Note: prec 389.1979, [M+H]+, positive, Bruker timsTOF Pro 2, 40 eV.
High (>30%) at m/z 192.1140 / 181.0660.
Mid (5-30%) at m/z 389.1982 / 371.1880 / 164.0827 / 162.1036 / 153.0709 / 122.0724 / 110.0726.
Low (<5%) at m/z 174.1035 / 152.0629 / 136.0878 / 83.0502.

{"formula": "C23H24N4O2", "smiles": "Cc1nccc(NC2COCCC2NC(=O)c2ccc(-c3ccccc3)cc2)n1"}
